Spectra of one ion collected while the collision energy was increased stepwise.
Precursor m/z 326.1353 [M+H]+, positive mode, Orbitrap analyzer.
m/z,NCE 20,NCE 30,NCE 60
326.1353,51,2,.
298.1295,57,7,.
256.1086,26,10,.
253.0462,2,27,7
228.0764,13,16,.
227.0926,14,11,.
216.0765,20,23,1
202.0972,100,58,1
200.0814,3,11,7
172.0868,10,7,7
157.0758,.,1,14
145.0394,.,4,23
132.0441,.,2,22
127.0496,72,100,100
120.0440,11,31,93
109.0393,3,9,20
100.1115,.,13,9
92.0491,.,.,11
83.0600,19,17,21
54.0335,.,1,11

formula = C15H15N7O2
smiles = Cn1ccnc1C(=O)c1ccc(NC(=O)CCn2cnnn2)cc1
